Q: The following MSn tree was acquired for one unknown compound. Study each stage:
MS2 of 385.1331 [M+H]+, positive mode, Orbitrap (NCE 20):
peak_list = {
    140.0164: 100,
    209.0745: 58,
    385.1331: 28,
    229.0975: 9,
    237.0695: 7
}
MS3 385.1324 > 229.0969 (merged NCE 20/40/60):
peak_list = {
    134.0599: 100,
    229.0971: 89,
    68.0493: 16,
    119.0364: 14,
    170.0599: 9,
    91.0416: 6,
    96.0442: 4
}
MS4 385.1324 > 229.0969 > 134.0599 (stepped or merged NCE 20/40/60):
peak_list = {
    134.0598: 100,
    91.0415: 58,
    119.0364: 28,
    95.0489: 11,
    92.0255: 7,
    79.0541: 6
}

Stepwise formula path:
C19H21N4O3S+ -(C6H8N2OS)-> C13H13N2O2+
- Best-fit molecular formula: C19H20N4O3S
- Identified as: 5-[1-(2,4-DIMETHYL-1,3-THIAZOLE-5-CARBONYL)PYRROLIDIN-2-YL]-3-(4-METHOXYPHENYL)-1,2,4-OXADIAZOLE
- Report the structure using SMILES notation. COc1ccc(-c2noc(C3CCCN3C(=O)c3sc(C)nc3C)n2)cc1
